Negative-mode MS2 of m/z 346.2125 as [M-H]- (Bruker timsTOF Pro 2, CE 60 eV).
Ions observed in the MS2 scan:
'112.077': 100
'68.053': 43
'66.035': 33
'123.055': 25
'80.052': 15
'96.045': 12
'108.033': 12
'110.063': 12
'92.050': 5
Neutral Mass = 347.2209
Candidate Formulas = C19H29N3O3 (-3.2 ppm), C17H28F3N3O (+3.8 ppm), C16H30FN3O4 (-6.5 ppm), C14H29N5O5 (+8.4 ppm); 18 CHNOPSFCl formulas within 10 ppm
Formula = C19H29N3O3
Fragments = 123.055 C6H7N2O-; 112.077 C6H10NO-; 66.035 C4H4N-
Rdbe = 7
Smiles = C=C(C)C(C)(C)C(=O)N1CC2C(C1)C2NC(=O)CC(=O)NCC1CC1
